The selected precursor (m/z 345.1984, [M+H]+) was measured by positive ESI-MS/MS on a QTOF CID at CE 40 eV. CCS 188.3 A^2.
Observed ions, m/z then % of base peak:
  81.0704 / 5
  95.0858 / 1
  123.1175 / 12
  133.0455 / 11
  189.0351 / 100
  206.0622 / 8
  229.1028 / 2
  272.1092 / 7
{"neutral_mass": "344.1900", "precursor_ion": "C20H26FN2O2+", "fragments": "272.1092 C16H15FNO2+; 206.0622 C11H9FNO2+; 189.0351 C11H6FO2+; 133.0455 C9H6F+; 123.1175 C9H15+; 81.0704 C6H9+", "formula": "C20H25FN2O2", "rdbe": "9", "groups": "amide, secondary amine, benzene ring, piperidine, furan, aryl fluoride", "smiles": "CC1(C)CC(NC(=O)c2ccc(-c3ccc(F)cc3)o2)CC(C)(C)N1", "name": "5-(4-fluorophenyl)-N-(2,2,6,6-tetramethylpiperidin-4-yl)furan-2-carboxamide"}
